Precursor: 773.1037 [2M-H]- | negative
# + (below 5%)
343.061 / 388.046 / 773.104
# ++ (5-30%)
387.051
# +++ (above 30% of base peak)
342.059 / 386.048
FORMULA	C14H17N3O6S2
INSTRUMENT	Bruker timsTOF Pro 2
COLLISION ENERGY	20 eV
CCS	256.2
